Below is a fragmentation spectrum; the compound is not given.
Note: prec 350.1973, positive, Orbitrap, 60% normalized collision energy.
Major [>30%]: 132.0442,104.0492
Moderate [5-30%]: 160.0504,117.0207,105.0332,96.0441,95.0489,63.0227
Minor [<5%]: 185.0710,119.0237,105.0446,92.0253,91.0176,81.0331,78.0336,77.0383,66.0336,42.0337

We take [M+H]+, so the intact neutral weighs 350.1973 - 1.0073 = 349.1900 Da.
Considering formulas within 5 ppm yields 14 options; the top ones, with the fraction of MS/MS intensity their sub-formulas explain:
C20H23N5O -0.7 ppm, 100%
C19H27NO5 +3.2 ppm, 90%
C17H24FN5O2 -4.0 ppm, 100%
Parsimony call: C20H23N5O (-0.7 ppm, RDBE 12) beats C17H24FN5O2, which covers the fragments equally but needs more heteroatom kinds.
How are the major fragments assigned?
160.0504 C8H6N3O+, loss of C12H18N2
105.0332 C7H5O+, loss of C13H19N5; benzoyl
104.0492 C7H6N+, loss of C13H18N4O
96.0441 C5H6NO+, loss of C15H18N4
Which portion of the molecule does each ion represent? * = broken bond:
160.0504 *C(=O)c1ccc2c(c1)nnn2C
Compound: Cc1cccc(N2CCN(C(=O)c3ccc4c(c3)nnn4C)CC2)c1C; Formula: C20H23N5O
